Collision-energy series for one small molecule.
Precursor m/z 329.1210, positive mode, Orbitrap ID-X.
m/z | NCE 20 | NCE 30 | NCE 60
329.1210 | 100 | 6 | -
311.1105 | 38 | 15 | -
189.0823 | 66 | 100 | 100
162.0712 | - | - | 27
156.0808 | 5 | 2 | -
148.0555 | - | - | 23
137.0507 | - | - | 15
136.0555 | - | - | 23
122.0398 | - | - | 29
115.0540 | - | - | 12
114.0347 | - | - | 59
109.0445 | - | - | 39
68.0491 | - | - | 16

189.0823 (C11H10FN2+) becomes the base peak at high energy, while 329.1210 (C17H15F2N4O+) holds that role at low energy.
Adduct	[M+H]+
Formula	C17H14F2N4O
Smiles	O=C(NCCc1ccn(-c2ccc(F)cc2)n1)c1ccc(F)cn1
